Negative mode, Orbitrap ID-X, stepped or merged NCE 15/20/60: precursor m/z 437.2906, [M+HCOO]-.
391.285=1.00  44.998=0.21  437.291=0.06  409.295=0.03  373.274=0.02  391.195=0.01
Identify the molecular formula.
C24H40O4
What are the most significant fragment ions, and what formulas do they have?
391.285 C24H39O4-, 44.998 CHO2-
So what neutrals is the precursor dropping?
CH2O2 (formic acid from the adduct) to 391.285
Ring/double-bond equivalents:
5
Which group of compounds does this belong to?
Bile acids, alcohols and derivatives
Biosynthetic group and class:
Terpenoids > Steroids > Cholane steroids
Any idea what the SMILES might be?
C1C(O)CCC2(C)C1CC(O)C1C2CCC2(C)C(C(C)CCC(=O)O)CCC12
Which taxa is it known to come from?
Homo sapiens
